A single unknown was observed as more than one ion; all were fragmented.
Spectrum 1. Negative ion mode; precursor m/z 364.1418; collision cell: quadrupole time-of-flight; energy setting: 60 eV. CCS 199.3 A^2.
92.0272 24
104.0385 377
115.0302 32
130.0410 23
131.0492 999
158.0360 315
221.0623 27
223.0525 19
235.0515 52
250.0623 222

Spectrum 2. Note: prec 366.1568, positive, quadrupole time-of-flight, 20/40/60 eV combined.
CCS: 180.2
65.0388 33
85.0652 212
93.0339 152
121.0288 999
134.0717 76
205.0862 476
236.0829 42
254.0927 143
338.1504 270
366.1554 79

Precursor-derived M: 365.1491 from 364.1418 as [M-H]-, 365.1495 from 366.1568 as [M+H]+.
Q: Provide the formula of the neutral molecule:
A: C19H19N5O3
Q: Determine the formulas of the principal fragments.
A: from the [M-H]- precursor, 131.0492 C9H7O-
Q: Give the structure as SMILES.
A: O=C(Nc1cccc(-n2cnnn2)c1)c1ccc(OCC2CCCO2)cc1
